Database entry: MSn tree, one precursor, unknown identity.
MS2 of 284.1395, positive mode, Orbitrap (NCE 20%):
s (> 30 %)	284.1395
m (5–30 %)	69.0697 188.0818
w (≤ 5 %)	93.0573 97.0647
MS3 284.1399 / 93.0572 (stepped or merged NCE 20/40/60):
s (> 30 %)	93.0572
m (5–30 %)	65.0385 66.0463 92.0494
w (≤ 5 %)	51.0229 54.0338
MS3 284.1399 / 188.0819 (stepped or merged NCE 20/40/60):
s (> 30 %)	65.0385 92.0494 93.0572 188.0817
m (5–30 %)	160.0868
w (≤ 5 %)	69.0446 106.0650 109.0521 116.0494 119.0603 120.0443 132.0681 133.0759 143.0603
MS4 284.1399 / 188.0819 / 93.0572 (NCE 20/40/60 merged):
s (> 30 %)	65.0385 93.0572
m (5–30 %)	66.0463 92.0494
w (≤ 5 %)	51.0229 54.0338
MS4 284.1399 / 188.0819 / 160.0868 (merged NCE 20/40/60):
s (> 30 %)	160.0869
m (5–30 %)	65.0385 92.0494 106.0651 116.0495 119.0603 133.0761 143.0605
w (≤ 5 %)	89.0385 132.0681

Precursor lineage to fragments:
C16H18N3O2+, minus C10H11N2O2 gives C6H7N+
C16H18N3O2+, minus C6H8O gives C10H10N3O+, minus C4H3N2O gives C6H7N+
C16H18N3O2+, minus C6H8O gives C10H10N3O+, minus CO gives C9H10N3+
Question: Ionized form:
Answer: [M+H]+
Question: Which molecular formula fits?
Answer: C16H17N3O2
Question: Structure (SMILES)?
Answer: O=C(Nc1ccc(Oc2cnccn2)cc1)C1CCCC1
